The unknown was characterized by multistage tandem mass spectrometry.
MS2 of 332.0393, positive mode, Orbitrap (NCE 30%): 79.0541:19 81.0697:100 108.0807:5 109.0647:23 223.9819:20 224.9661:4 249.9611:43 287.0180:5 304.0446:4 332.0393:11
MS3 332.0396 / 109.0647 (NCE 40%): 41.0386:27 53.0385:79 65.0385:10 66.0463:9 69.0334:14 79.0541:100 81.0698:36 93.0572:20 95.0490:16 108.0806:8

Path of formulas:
C15H15BrN3O+, minus C8H6BrN3 gives C7H9O+
1. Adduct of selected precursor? [M+H]+
2. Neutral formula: C15H14BrN3O
3. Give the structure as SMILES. C=C1CC(C)(C(=O)Nc2ccc3cc(Br)cnc3n2)C1
